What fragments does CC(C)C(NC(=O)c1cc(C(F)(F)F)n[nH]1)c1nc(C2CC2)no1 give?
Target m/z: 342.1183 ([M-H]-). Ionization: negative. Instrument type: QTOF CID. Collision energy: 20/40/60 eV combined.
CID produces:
MZ 65.0137 INT 4 [C3HN2-]; MZ 135.0175 INT 45 [C4H2F3N2-]; MZ 139.0519 INT 4; MZ 160.0125 INT 8 [C5HF3N3-]; MZ 178.0233 INT 11 [C5H3F3N3O-]; MZ 232.0704 INT 54 [C9H9F3N3O-]; MZ 257.0647 INT 12; MZ 258.0486 INT 3; MZ 275.0759 INT 10; MZ 342.1178 INT 100 [C14H15F3N5O2-]
Collision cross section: 195.8
